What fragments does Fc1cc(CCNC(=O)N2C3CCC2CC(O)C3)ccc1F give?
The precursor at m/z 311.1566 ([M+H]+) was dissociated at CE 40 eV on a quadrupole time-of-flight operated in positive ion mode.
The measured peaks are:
'77.039': 22
'81.071': 2 = C6H9+
'82.066': 3 = C5H8N+
'84.082': 38 = C5H10N+
'91.055': 34
'93.071': 90
'101.039': 2 = C8H5+
'110.060': 3 = C6H8NO+
'110.096': 4 = C7H12N+
'111.081': 3 = C7H11O+
'112.077': 4 = C6H10NO+
'121.047': 2
'128.108': 100 = C7H14NO+
'136.076': 3
'141.052': 22 = C8H7F2+
Collision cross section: 168.1
